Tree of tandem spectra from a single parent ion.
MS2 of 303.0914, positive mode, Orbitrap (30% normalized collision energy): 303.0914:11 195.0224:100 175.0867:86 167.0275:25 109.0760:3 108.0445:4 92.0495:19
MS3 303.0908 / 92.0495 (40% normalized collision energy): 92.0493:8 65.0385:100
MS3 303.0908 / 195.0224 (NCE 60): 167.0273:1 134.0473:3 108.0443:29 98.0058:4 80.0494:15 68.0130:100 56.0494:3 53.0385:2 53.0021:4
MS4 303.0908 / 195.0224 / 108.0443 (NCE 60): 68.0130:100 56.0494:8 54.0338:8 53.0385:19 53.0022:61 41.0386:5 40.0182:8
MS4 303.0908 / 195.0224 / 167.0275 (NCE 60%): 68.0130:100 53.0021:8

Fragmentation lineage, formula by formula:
C14H15N4O2S+, minus C8H9N3O2S gives C6H6N+
C14H15N4O2S+, minus C6H8N2 gives C8H7N2O2S+, minus CO gives C7H7N2OS+
{"adduct": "[M+H]+", "formula": "C14H14N4O2S", "smiles": "C(C(=O)NCc1cccnc1)C1CSc2nccc(=O)n21"}
